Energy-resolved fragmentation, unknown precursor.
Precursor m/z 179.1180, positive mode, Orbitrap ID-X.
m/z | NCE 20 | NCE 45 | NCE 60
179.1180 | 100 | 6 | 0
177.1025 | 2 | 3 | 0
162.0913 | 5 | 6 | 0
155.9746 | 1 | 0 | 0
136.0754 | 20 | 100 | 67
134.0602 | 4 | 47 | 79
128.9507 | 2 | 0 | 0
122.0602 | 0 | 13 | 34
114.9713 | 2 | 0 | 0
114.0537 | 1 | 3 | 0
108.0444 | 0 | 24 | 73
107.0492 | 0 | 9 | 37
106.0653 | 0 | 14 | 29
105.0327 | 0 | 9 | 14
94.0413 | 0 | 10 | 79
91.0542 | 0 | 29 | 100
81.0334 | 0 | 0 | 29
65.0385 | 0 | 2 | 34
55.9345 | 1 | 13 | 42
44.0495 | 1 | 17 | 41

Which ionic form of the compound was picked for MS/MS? [M+H]+. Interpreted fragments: 136.0754 C8H10NO+, 134.0602 C8H8NO+, 122.0602 C7H8NO+, 108.0444 C6H6NO+, 107.0492 C7H7O+, 106.0653 C7H8N+, 94.0413 C6H6O+, 65.0385 C5H5+. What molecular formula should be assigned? C10H14N2O. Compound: 1-(4-Hydroxyphenyl)piperazine. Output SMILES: C1CNCCN1c1ccc(O)cc1.
